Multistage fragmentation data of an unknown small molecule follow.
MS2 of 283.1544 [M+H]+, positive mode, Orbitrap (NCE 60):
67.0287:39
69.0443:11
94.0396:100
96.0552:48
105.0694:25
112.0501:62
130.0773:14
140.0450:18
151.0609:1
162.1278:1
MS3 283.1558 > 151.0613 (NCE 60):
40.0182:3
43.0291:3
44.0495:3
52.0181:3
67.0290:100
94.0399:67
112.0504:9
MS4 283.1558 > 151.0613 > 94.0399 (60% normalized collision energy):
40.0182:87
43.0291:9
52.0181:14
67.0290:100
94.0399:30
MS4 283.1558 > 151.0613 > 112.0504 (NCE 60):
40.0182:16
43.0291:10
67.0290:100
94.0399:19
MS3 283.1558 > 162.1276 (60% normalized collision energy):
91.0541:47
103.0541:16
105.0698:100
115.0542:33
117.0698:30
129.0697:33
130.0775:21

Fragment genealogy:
C16H19N4O+ -(C10H12)-> C6H7N4O+ -(C2H3NO)-> C4H4N3+
C16H19N4O+ -(C10H12)-> C6H7N4O+ -(C2HN)-> C4H6N3O+
C16H19N4O+ -(C5H3N3O)-> C11H16N+
- Identify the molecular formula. C16H18N4O
- Connectivity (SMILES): Cc1ccccc1C1CCN(C(=O)c2nccnc2N)C1
